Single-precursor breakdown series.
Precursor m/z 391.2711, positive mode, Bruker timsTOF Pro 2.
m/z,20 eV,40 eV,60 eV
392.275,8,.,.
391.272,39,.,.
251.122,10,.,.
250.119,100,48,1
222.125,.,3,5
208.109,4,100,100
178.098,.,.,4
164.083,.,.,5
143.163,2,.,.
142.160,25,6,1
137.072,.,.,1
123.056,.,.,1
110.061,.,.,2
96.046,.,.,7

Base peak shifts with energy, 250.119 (C12H16N3O3+) first, then 208.109 (C10H14N3O2+) at the top of the ramp.
adduct: [M+H]+
fragments: 250.119 C12H16N3O3+; 208.109 C10H14N3O2+; 142.160 C9H20N+
formula: C21H34N4O3
name: 6-methyl-5-[3-(3-methyl-3-propylpiperidin-1-yl)-3-oxopropyl]-2-(morpholin-4-yl)-3,4-dihydropyrimidin-4-one
smiles: CCCC1(C)CCCN(C(=O)CCc2c(C)nc(N3CCOCC3)[nH]c2=O)C1
